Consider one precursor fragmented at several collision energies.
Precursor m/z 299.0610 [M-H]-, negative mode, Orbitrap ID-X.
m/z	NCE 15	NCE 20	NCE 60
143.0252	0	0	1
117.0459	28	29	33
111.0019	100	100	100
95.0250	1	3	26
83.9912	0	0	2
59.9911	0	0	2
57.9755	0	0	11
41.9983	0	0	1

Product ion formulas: 117.0459 C7H5N2-; 111.0019 C4H3N2S-. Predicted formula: C14H12N4O2S. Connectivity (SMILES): N#Cc1cccc(NC(=O)OCCSc2ncccn2)c1. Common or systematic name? 2-(2-pyrimidinylsulfanyl)ethyl 3-cyanophenylcarbamate.
